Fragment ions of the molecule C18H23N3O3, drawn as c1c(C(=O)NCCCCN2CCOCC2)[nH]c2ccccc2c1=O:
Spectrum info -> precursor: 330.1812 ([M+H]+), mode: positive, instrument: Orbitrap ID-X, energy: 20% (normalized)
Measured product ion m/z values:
330.1813	999	C18H24N3O3+
243.1127	145	C14H15N2O2+
142.1222	46	C8H16NO+
256.1084	38	C14H14N3O2+
274.1186	36
